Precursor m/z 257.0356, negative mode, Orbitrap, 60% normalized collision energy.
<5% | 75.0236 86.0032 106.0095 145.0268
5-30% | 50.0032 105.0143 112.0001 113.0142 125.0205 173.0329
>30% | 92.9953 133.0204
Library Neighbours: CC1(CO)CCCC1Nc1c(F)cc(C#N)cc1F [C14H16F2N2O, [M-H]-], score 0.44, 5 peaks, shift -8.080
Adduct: [M-H]-
Neutral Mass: 258.0428
Formula: C8H7F5N2O2
Rdbe: 4
Groups: carboxylic acid, pyrazole, trifluoromethyl
Smiles: CCn1nc(C(F)(F)F)c(C(=O)O)c1C(F)F
